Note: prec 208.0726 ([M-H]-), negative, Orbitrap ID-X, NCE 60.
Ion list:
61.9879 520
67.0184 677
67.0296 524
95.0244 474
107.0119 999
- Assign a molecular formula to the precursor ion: C9H10N3O3-
- Main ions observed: 107.0119 C4HN3O-; 67.0296 C3H3N2-; 67.0184 C4H3O-
- Determine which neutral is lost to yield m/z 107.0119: C5H9O2
- Top-ranked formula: C9H11N3O3
- Hydrogen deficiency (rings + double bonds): 6
- Which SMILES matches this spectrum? Cn1cc(N2CC(C(=O)O)CC2=O)cn1
- What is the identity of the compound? 1-(1-methyl-1H-pyrazol-4-yl)-5-oxopyrrolidine-3-carboxylic acid
